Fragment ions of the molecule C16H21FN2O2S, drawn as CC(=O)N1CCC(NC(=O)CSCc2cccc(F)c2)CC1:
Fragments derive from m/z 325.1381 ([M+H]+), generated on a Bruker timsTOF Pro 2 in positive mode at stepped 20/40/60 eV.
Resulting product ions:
- 82.0651[2]
- 83.0292[10]
- 84.0809[33]
- 109.0452[100]
- 126.0918[28]
- 143.1185[22]
- 155.0330[3]
- 283.1278[10]
- 325.1384[57]
